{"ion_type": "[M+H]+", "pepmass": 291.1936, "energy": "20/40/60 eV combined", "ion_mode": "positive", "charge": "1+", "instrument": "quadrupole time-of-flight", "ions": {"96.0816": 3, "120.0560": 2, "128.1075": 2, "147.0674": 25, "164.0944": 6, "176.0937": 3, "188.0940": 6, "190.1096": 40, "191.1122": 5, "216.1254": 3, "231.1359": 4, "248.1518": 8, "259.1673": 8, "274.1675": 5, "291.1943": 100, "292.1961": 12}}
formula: C14H22N6O
smiles: COCCC1CNCCN1c1nc(C)nc2c1cnn2C
